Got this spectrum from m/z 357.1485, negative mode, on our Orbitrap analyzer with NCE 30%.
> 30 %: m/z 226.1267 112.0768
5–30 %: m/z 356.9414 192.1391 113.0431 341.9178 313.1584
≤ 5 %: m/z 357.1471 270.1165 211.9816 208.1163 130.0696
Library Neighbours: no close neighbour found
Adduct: [M-H]-
Candidate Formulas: C14H28F2N2O2S2 (-0.7 ppm), C16H26N2O5S (-1.3 ppm), C14H23ClF4N4 (+2.9 ppm), C15H24FN4O3P (-3.4 ppm); 36 CHNOPSFCl formulas within 5 ppm
Formula: C16H26N2O5S
Fragments: 313.1584 C15H25N2O3S-, 226.1267 C12H20NOS-, 192.1391 C12H18NO-, 113.0431 C6H9S-, 112.0768 C6H10NO-
Class: Carboxylic acids and derivatives / Amino acids, peptides, and analogues
Smiles: CC1(C)CC1C(=O)NC(=CCCCCSCC(N)C(=O)O)C(=O)O
Name: Cilastatin
